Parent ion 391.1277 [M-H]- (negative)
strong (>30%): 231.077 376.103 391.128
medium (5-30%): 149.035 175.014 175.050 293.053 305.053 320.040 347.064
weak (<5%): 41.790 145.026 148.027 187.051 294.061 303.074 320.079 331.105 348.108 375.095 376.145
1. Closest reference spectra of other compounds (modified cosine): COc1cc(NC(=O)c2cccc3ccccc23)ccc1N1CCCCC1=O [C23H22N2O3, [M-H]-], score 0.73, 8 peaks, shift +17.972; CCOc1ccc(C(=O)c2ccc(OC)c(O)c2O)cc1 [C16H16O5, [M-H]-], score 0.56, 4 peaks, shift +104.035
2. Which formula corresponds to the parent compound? C20H19F3N2O3
3. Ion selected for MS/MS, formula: C20H18F3N2O3-
4. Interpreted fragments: 376.103 C19H15F3N2O3-; 231.077 C12H11N2O3-; 175.050 C9H7N2O2-; 145.026 C7H4F3-
5. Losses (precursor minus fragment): CH3 (a methyl radical) to 376.103
6. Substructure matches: amide; lactam; methoxy; benzene ring; trifluoromethyl
7. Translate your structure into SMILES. COc1ccc(NC(=O)c2cccc(C(F)(F)F)c2)cc1N1CCCCC1=O
8. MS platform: Orbitrap ID-X
9. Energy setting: merged NCE 20/45/60
